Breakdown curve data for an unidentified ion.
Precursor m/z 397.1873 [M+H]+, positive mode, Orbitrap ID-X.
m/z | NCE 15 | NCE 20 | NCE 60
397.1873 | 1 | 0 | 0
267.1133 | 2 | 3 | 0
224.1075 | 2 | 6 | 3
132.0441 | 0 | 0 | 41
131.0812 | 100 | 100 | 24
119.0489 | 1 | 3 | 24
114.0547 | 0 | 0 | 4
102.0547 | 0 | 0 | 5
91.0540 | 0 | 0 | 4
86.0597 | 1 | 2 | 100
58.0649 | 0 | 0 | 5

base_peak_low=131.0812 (C5H11N2O2+); base_peak_high=86.0597 (C4H8NO+)
formula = C21H24N4O4
smiles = Cc1ccc(C(=O)Nc2cccc(CNC(=O)N3CCOC(C(N)=O)C3)c2)cc1
